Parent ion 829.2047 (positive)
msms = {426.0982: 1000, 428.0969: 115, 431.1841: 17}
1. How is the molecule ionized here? [2M+Na]+
2. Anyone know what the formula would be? C20H21NO6S
3. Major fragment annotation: 426.0982 C20H21NNaO6S+
4. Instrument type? Bruker timsTOF Pro 2
5. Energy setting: 20 eV
6. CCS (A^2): 289.0
